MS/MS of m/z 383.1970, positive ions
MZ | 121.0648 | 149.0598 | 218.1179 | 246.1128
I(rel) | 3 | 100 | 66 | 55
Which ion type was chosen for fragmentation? [M+H]+. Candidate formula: C22H26N2O4. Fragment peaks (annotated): 246.1128 C14H16NO3+, 218.1179 C13H16NO2+, 149.0598 C9H9O2+. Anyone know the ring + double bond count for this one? 11. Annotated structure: CCOc1ccccc1C(=O)N1CCCC1C(=O)NCCc1ccc(O)cc1. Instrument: Orbitrap ID-X. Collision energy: NCE 20%.
